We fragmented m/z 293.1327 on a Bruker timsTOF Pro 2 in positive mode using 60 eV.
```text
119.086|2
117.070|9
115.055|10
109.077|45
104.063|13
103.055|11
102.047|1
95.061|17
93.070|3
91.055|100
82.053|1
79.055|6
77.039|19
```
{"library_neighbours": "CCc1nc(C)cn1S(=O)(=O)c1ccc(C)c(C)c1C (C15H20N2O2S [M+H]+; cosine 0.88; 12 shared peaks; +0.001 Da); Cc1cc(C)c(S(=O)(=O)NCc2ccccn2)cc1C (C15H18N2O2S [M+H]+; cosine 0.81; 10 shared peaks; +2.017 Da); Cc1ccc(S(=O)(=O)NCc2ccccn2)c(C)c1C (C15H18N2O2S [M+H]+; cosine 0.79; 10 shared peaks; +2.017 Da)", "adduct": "[M+H]+", "formula": "C15H20N2O2S", "fragments": "109.077 C6H9N2+, 91.055 C7H7+, 77.039 C6H5+", "diagnostic_ions": "91.055 = benzyl/tropylium; 77.039 = phenyl", "smiles": "CCc1nc(C)cn1S(=O)(=O)c1ccc(C(C)C)cc1", "name": "2-ethyl-4-methyl-1-[4-(propan-2-yl)benzenesulfonyl]-1H-imidazole"}
